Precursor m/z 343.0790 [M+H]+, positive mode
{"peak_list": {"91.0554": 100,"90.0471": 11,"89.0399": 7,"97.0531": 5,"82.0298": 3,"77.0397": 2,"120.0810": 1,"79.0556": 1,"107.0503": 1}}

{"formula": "C14H18N2O4S2", "fragments": "97.0531 C5H7NO+, 91.0554 C7H7+, 90.0471 C7H6+, 89.0399 C7H5+", "groups": "sulfonamide; benzene ring", "smiles": "Cc1cc(CS(=O)Cc2cccc(S(=O)(=O)N(C)C)c2)no1", "instrument": "Bruker timsTOF Pro 2", "collision_energy": "60 eV", "ccs": "167.3"}
